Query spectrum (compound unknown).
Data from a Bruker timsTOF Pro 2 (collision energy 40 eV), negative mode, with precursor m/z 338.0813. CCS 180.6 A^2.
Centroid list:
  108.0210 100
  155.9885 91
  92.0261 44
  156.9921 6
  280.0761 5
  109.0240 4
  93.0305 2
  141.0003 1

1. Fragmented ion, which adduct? [M-H]-
2. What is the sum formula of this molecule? C14H17N3O5S
3. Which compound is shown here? 2-{4-[ethyl(1-methyl-1H-pyrazol-4-yl)sulfamoyl]phenoxy}acetic acid
4. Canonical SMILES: CCN(c1cnn(C)c1)S(=O)(=O)c1ccc(OCC(=O)O)cc1
